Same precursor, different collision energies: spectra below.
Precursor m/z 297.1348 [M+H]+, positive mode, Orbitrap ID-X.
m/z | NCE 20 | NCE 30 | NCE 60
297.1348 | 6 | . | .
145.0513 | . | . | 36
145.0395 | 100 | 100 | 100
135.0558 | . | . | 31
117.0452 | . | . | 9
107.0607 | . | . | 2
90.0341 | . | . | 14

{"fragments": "145.0395 C8H5N2O+; 135.0558 C7H7N2O+; 90.0341 C6H4N+", "formula": "C16H16N4O2", "smiles": "Cc1cc(C2CCCN2C(=O)c2ccc3[nH]ncc3c2)no1"}
